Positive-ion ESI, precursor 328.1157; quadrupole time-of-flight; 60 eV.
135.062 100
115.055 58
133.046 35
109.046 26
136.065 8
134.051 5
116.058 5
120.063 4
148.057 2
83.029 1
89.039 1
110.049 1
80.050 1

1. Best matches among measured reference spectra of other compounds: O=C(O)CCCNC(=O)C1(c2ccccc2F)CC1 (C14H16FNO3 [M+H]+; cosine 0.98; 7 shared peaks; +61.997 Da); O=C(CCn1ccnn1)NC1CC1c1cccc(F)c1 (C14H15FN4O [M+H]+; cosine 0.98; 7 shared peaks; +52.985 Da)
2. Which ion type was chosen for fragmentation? [M+H]+
3. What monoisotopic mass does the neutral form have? 327.1082
4. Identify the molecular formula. C16H16F3NO3
5. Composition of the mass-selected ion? C16H17F3NO3+
6. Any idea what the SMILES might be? O=C(O)C1CN(C(=O)C2CCc3cc(F)ccc32)CC1C(F)F
